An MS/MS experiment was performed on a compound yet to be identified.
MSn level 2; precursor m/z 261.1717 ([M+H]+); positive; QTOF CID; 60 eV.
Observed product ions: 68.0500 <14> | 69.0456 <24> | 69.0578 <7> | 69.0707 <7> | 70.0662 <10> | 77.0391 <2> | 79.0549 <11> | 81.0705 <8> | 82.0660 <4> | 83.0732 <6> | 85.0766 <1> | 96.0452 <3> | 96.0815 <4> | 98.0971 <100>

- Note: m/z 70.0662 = C4H8N+
- Chemical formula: C14H20N4O
- Contained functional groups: amide, nitrile, piperidine, imidazole
- Deduced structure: CC1CCN(C(=O)CCCC#N)CC1n1ccnc1
- Which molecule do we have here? 5-[3-(1H-imidazol-1-yl)-4-methylpiperidin-1-yl]-5-oxopentanenitrile
